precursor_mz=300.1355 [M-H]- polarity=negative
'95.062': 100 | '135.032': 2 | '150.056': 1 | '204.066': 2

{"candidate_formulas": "C16H19N3O3 (+0.4 ppm), C9H19N9OS (-1.8 ppm), C12H23F3NO2P (+3.1 ppm), C16H22ClF2N (+6.3 ppm); 30 CHNOPSFCl formulas within 10 ppm", "formula": "C16H19N3O3", "fragments": "95.062 C5H7N2-", "rdbe": "9", "smiles": "COC(=O)c1cccc(NC(=O)CCn2nc(C)cc2C)c1", "instrument": "Bruker timsTOF Pro 2", "collision_energy": "40 eV", "ccs": "180.3"}
